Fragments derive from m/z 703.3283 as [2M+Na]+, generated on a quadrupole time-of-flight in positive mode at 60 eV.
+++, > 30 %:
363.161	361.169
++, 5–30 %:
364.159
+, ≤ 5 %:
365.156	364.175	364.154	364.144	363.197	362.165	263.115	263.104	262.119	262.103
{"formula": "C19H21FN4O"}
